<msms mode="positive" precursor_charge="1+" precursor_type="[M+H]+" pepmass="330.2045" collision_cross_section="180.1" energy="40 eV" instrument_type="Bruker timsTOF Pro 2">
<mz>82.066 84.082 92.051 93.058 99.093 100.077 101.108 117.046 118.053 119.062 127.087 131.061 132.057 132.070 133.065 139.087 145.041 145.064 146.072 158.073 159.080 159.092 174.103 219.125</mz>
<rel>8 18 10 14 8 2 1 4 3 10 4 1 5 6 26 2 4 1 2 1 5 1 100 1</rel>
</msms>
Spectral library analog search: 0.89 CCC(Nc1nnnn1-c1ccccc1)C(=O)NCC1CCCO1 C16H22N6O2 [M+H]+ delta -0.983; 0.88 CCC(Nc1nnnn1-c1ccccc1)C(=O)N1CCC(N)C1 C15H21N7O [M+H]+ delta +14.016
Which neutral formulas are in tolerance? C16H23N7O (+2.5 ppm), C16H31N3S2 (+3.9 ppm), C21H25F2N (+5.2 ppm), C11H23F4N7 (+6.4 ppm), C10H28ClN7O3 (+9.1 ppm); 23 CHNOPSFCl formulas within 10 ppm
Molecular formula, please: C16H23N7O
Write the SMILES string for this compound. n1nnn(-c2ccccc2)c1NC(CC)C(=O)N1CCCC(N)C1
